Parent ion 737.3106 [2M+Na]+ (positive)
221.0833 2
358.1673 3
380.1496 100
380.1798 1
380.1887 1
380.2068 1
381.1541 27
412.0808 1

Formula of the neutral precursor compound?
C18H20FN5O2
What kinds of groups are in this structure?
amide, lactam, benzene ring, aryl fluoride
Compound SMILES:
C1C(=O)Nc2cc(F)ccc2C1C(=O)NCc1nnc2n1CCCCC2
Instrument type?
Bruker timsTOF Pro 2
Energy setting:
60 eV
CCS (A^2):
260.2
